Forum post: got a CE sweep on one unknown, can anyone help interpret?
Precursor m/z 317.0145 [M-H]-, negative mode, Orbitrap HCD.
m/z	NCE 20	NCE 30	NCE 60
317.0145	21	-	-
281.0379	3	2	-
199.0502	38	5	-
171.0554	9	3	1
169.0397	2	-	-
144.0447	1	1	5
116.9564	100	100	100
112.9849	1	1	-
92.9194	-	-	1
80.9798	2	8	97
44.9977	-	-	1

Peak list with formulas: 199.0502 C11H7N2O2-; 116.9564 C4H2ClS-; 80.9798 C4HS-
What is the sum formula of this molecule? C15H11ClN2O2S
Putative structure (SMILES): O=C(NCc1cncc(-c2ccoc2)c1)c1ccc(Cl)s1
